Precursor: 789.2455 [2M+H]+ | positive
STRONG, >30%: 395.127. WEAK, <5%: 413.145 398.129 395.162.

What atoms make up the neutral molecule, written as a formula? C21H19ClN4O2. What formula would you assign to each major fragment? 395.127 C21H20ClN4O2+. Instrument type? Bruker timsTOF Pro 2. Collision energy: 20 eV. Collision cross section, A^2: 287.6.
